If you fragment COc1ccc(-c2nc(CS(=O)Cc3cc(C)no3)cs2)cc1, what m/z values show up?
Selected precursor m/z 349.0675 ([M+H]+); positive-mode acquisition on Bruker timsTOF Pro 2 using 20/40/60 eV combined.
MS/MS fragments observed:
"70.9956","42"
"134.0605","317"
"190.0325","52"
"204.0481","360"
"205.0558","999"
"253.0229","145"
CCS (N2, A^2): 173.5
